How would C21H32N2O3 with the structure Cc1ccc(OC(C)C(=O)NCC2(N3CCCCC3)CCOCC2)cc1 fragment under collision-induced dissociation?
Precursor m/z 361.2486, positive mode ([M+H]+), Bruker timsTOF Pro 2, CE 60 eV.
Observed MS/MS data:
69.0703  10 (C5H9+)
79.0544  12 (C6H7+)
86.0966  90 (C5H12N+)
91.0548  100 (C7H7+)
97.0654  34 (C6H9O+)
107.0861  43 (C8H11+)
117.0704  10 (C9H9+)
135.0813  57 (C9H11O+)
Ion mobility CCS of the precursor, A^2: 187.7
